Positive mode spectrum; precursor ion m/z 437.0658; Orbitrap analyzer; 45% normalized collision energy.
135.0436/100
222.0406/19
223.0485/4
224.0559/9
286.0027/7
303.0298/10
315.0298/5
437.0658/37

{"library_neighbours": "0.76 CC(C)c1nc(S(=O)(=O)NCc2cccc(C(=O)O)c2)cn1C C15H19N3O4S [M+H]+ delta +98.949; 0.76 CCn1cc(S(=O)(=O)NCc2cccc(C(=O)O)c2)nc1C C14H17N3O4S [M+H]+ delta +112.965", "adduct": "[M+H]+", "neutral_mass": "436.0585", "formula": "C19H20N2O4S3", "precursor_ion": "C19H21N2O4S3+", "name": "N-[(2H-1,3-BENZODIOXOL-5-YL)METHYL]-4-(4-TERT-BUTYL-1,3-THIAZOL-2-YL)THIOPHENE-2-SULFONAMIDE", "smiles": "S(=O)(=O)(NCc1ccc2c(c1)OCO2)c1cc(-c2nc(C(C)(C)C)cs2)cs1"}
